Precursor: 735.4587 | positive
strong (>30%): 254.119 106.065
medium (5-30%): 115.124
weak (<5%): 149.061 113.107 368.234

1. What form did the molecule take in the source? [2M+H]+
2. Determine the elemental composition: C22H29N3O2
3. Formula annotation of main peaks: 254.119 C16H16NO2+, 115.124 C6H15N2+, 106.065 C7H8N+
4. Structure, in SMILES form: CCN1CCN(Cc2ccc(NC(=O)CCOc3ccccc3)cc2)CC1
5. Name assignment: N-{4-[(4-ethylpiperazin-1-yl)methyl]phenyl}-3-phenoxypropanamide
6. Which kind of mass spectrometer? Bruker timsTOF Pro 2
7. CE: 60 eV
8. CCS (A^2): 273.2
